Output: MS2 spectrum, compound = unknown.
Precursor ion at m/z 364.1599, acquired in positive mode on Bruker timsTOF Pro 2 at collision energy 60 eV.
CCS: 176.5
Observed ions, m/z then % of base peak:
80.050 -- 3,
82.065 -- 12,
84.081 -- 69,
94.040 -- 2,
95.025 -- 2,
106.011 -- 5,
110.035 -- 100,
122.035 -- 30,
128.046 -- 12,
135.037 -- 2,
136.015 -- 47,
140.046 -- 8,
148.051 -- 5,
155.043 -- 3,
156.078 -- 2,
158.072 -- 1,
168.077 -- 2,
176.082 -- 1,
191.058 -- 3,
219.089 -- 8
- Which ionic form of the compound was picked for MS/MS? [M+H]+
- Formula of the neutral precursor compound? C14H20F3N5O3
- What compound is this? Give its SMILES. CCOC(=O)c1c[nH]n(C2CCN(C(=O)NCC(F)(F)F)CC2)c1=N
